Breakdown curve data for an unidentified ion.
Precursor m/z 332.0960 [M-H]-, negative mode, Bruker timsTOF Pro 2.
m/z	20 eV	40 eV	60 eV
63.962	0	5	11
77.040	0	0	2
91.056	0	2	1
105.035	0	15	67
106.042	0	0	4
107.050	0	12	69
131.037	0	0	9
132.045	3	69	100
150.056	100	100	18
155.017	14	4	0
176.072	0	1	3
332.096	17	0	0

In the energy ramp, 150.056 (C8H8NO2-) starts as the base peak and 132.045 (C8H6NO-) ends as it.
Fragment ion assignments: 155.017 C7H7O2S-; 150.056 C8H8NO2-; 132.045 C8H6NO-; 107.050 C7H7O-; 105.035 C7H5O-; 63.962 O2S-. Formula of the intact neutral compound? C17H19NO4S. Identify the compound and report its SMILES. O=C(NCCS(=O)(=O)Cc1ccccc1)c1cc(C)ccc1O.
